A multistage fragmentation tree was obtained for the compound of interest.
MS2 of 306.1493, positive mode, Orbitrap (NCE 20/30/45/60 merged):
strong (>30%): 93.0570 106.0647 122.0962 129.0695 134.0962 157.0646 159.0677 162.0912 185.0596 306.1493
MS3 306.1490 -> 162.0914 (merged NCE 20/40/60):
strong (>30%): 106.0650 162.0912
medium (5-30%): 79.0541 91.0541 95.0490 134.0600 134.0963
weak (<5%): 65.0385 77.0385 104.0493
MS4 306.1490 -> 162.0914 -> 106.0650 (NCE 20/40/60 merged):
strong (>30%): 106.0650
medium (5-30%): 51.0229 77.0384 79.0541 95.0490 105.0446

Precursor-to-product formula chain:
C20H20NO2+ -(C10H8O)-> C10H12NO+ -(C3H4O)-> C7H8N+
Adduct	[M+H]+
Formula	C20H19NO2
Name	N-ethyl-2-(2-naphthyloxy)-N-phenylacetamide
Smiles	CCN(C(=O)COc1ccc2ccccc2c1)c1ccccc1
